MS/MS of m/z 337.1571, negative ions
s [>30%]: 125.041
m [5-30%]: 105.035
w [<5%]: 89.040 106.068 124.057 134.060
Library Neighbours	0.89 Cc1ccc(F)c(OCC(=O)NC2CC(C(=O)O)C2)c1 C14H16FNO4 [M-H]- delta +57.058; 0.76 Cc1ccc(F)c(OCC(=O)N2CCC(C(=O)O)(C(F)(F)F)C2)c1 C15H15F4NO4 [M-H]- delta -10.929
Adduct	[M-H]-
Neutral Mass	338.1642
Formula	C17H23FN2O4
Rdbe	7
Smiles	Cc1ccc(F)c(OCC(=O)N2CCC(N(C)CC(=O)O)CC2)c1
Instrument	Bruker timsTOF Pro 2
Collision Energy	60 eV
Ccs	179.7
